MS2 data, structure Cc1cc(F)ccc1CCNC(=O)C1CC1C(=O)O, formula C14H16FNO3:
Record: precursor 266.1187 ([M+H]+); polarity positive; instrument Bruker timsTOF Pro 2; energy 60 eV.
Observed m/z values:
(115.055, 1.00), (91.055, 0.72), (109.045, 0.25), (117.070, 0.14), (122.053, 0.11), (135.061, 0.08), (102.047, 0.06), (133.045, 0.05), (137.077, 0.05), (101.039, 0.05), (121.045, 0.05), (96.037, 0.05), (83.030, 0.04), (89.039, 0.03), (111.061, 0.02)
CCS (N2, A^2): 159.6
